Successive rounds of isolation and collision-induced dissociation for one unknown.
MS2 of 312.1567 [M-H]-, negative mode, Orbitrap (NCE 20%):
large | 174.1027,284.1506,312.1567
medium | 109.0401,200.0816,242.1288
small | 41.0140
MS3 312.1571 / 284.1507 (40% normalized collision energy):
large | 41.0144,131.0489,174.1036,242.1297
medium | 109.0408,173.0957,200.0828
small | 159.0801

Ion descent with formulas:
C15H18N7O-, minus N2 gives C15H18N5O-
- State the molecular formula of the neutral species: C15H19N7O
- Structure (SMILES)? CC(C)c1nc2ccc(NC(=O)CCCn3cnnn3)cc2[nH]1
